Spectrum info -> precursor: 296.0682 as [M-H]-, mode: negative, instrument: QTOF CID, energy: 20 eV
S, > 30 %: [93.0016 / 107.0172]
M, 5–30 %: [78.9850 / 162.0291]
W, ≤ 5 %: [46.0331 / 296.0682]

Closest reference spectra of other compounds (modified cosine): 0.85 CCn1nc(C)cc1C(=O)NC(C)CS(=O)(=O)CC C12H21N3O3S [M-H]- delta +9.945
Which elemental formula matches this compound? C10H14F3N3O2S
Formula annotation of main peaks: 162.0291 C5H3F3N3-, 107.0172 C3H7O2S-, 93.0016 C2H5O2S-, 78.9850 CH3O2S-
Double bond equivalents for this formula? 4
Output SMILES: CCS(=O)(=O)CC(C)Nc1nccc(C(F)(F)F)n1
